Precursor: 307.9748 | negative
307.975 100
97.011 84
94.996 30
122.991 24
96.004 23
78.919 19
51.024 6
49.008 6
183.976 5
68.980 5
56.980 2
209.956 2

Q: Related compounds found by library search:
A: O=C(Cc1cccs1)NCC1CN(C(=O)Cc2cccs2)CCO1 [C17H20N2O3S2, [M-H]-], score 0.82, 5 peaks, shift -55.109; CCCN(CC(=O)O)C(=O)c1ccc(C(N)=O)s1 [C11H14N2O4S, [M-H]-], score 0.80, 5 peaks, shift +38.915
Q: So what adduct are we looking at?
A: [M-H]-
Q: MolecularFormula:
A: C13H12BrNOS
Q: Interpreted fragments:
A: 122.991 C6H3OS-, 97.011 C5H5S-, 94.996 C5H3S-
Q: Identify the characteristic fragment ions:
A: 78.919 = bromide
Q: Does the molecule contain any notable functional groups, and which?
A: amide, benzene ring, thiophene, aryl bromide
Q: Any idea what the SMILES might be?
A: Cc1cc(NC(=O)Cc2cccs2)ccc1Br
Q: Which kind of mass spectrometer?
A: Orbitrap ID-X, MSn scans merged into one pseudo-MS2
Q: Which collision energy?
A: merged NCE 20/30/40/60
